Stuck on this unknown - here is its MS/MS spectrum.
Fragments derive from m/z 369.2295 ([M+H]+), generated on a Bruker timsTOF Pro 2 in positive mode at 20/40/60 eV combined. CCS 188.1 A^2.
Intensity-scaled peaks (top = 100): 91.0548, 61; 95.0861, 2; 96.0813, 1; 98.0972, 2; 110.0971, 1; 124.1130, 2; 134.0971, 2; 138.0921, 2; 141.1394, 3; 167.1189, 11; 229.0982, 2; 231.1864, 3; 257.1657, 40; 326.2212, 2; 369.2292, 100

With [M+H]+ as the ion type, we get M = 369.2295 - 1.0073 = 368.2222.
Exam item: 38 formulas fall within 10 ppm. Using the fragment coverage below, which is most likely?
C14H28N10S +0.8 ppm, 95%
C21H28N4O2 +2.7 ppm, 100%
C14H25FN10O +6.9 ppm, 100%
Fragment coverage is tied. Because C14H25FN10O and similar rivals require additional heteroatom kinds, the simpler C21H28N4O2 is chosen (+2.7 ppm; RDBE 10).
With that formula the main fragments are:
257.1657 C16H21N2O+, loss of C5H8N2O
231.1864 C15H23N2+, loss of C6H6N2O2
167.1189 C9H15N2O+, loss of C12H14N2O
91.0548 C7H7+, loss of C14H22N4O2; benzyl/tropylium
The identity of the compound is c1cccc(CN2CCCC3(CCN(C(=O)Nc4c(C)noc4C)C3)C2)c1, formula C21H28N4O2.
Stereochemistry: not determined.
